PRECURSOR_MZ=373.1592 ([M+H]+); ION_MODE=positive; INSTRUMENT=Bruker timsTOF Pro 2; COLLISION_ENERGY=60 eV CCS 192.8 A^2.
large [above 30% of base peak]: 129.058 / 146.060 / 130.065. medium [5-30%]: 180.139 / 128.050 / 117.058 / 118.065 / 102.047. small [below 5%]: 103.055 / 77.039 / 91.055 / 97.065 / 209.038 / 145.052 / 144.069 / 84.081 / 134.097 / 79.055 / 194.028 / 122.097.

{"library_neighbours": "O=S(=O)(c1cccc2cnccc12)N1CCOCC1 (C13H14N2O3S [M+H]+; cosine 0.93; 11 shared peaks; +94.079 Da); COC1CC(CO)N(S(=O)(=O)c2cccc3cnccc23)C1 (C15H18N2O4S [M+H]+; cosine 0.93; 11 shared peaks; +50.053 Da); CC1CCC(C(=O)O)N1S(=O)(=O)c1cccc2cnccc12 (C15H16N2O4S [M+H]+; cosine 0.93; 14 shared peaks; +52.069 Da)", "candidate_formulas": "C16H27ClF2O5 (+1.1 ppm), C20H24N2O3S (+3.1 ppm), C18H26FO5P (+4.7 ppm); 92 CHNOPSFCl formulas within 10 ppm", "formula": "C20H24N2O3S", "smiles": "O=S(=O)(c1ccc2ncccc2c1)N1CC2(CCOCC2)C2CCCC21"}
